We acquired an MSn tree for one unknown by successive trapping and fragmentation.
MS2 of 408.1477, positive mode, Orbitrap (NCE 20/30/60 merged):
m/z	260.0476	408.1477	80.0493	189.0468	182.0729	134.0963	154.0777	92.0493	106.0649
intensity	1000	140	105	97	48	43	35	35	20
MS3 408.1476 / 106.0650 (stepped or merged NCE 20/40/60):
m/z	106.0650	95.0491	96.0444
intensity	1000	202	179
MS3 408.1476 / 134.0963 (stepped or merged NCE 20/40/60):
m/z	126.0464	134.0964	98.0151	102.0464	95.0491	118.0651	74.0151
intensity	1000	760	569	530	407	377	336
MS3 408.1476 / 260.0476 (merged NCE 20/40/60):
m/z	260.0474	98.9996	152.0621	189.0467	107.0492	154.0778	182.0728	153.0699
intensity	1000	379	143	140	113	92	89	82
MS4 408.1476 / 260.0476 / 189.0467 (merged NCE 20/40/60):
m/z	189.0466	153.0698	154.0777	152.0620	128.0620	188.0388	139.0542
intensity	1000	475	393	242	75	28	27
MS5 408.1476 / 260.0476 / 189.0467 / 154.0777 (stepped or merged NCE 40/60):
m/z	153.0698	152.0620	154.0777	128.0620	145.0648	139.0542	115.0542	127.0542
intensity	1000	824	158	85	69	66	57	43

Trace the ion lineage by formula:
C23H23ClN3O2+, minus C16H15ClN2O2 gives C7H8N+
C23H23ClN3O2+, minus C14H11ClN2O2 gives C9H12N+
C23H23ClN3O2+, minus C9H12N2 gives C14H11ClNO2+, minus C2HNO2 gives C12H10Cl+, minus Cl gives C12H10+
ADDUCT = [M+H]+
FORMULA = C23H22ClN3O2
SMILES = NC(=O)c1ccc(Oc2ccc(CN3CCCC3c3cccnc3)cc2)c(Cl)c1
